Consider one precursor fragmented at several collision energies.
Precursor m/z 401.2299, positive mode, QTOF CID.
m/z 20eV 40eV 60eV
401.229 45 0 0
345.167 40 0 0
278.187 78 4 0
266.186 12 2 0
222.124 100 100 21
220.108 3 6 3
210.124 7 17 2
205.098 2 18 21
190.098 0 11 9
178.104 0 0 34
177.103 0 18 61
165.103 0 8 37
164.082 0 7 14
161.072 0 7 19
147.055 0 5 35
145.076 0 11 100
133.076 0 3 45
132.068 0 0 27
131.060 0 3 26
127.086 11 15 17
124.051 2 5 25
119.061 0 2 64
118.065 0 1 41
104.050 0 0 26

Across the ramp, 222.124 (C11H16N3O2+) is the base peak at the low end and 145.076 (C9H9N2+) at the high end.
What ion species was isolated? [M+H]+. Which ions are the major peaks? 345.167 C16H21N6O3+, 278.187 C15H24N3O2+, 266.186 C14H24N3O2+, 222.124 C11H16N3O2+, 210.124 C10H16N3O2+, 205.098 C11H13N2O2+, 190.098 C10H12N3O+, 177.103 C10H13N2O+. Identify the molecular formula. C20H28N6O3. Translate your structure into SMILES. O=C(NCC1CC(=O)N(C(C)(C)C)C1c1cnn(CCOC)c1)c1ccnnc1.
